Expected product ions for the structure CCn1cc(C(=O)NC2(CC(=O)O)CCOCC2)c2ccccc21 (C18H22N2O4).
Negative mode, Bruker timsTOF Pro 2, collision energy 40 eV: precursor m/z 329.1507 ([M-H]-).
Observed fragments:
187.0875:100 159.0564:34 144.0822:33 111.0443:11 116.0501:9 329.1501:4 129.0568:4 285.1601:4 141.0531:4 281.1226:2
